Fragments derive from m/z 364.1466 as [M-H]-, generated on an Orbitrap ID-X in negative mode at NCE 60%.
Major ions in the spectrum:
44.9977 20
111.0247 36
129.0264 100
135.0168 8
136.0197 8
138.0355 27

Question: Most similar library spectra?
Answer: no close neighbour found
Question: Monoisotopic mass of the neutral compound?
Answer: 365.1540
Question: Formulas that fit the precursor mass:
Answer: C21H20FN3O2 (-0.2 ppm), C15H25ClF5NO (-1.7 ppm), C19H25FNO3P (-4.7 ppm); 34 CHNOPSFCl formulas within 5 ppm
Question: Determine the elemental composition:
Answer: C21H20FN3O2
Question: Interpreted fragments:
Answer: 138.0355 C10H4N-, 136.0197 C10H2N-, 111.0247 C6H4FO-
Question: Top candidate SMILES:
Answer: O=C(Cn1cc(-c2ccccc2)c(C)n1)NC1CCOc2ccc(F)cc21
